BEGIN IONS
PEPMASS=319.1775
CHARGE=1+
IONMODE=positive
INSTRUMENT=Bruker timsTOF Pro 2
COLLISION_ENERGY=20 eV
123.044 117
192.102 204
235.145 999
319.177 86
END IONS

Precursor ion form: [M+H]+. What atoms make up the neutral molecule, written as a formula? C16H22N4O3. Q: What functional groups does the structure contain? amide, tertiary amine, piperidine, furan. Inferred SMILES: Cc1cc(C(=O)NC2CCN(Cc3nnc(C)o3)CC2)c(C)o1.
